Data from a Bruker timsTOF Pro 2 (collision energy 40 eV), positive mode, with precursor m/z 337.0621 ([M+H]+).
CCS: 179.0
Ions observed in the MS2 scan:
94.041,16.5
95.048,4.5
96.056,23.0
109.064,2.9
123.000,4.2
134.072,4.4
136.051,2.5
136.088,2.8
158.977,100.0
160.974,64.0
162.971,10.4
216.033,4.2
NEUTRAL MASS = 336.0545
PRECURSOR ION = C15H15Cl2N4O+
FRAGMENTS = 158.977 C7H5Cl2+, 134.072 C7H8N3+, 123.000 C7H4Cl+, 96.056 C4H6N3+, 94.041 C4H4N3+
FORMULA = C15H14Cl2N4O
RDBE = 10
SMILES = Clc1cc(CN(C(=O)c2nccnc2N)C2CC2)ccc1Cl
